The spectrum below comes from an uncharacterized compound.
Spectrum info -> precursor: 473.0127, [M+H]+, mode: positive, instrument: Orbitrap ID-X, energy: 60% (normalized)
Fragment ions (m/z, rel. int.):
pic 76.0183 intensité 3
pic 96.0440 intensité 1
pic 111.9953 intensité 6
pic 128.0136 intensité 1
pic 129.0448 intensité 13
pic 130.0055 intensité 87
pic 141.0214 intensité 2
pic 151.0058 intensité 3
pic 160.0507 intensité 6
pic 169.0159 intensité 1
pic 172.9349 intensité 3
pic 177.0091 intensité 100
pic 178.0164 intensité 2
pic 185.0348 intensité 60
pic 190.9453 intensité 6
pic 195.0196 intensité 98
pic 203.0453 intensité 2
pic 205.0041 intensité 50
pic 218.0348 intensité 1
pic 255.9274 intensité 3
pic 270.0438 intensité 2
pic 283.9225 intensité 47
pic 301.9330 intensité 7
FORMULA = C19H14BrClN6O2
GROUPS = amide; nitrile; benzene ring; pyridine; pyrazole; aryl chloride; aryl bromide
SMILES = CNC(=O)c1cc(C#N)cc(C)c1NC(=O)c1cc(Br)nn1-c1ncccc1Cl
NAME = Cyantraniliprole
